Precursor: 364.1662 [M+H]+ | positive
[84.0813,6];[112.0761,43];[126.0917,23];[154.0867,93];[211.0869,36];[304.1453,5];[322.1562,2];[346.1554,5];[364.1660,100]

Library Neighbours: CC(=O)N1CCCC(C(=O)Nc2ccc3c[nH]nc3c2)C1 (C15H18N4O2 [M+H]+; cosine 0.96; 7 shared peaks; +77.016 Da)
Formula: C21H21N3O3
Fragments: 211.0869 C13H11N2O+; 154.0867 C8H12NO2+; 126.0917 C7H12NO+; 112.0761 C6H10NO+; 84.0813 C5H10N+
Smiles: CC(=O)N1CCCC(C(=O)Nc2ccc(-c3nc4ccccc4o3)cc2)C1
Instrument: Bruker timsTOF Pro 2
Collision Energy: 20 eV
Ccs: 193.0
